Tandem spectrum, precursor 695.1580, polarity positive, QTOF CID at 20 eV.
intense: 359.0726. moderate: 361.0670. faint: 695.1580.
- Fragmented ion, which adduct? [2M+Na]+
- Empirical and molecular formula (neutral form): C17H17FO4S
- Anyone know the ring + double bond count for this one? 9
